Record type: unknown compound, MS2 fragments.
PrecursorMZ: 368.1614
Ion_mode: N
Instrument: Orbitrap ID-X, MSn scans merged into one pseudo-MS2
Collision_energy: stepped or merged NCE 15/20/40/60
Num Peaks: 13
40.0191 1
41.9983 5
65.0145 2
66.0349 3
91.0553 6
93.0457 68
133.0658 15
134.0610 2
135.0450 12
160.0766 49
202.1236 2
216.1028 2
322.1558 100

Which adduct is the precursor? [M+HCOO]-. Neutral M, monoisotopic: 323.1634. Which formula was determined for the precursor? C20H22N3O4-. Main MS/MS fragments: 322.1558 C19H20N3O2-; 160.0766 C10H10NO-; 133.0658 C9H9O-; 93.0457 C5H5N2-; 91.0553 C7H7-. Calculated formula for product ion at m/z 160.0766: C10H10NO-. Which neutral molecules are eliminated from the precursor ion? CH2O2 (formic acid from the adduct) to 322.1558. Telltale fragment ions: 41.9983 = cyanate. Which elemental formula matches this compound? C19H21N3O2. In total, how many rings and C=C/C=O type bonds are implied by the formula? 11. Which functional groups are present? amide, benzene ring, pyridine, piperidine. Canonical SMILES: Cc1ccc(C(=O)N2CCCC(C(=O)Nc3ccncc3)C2)cc1.
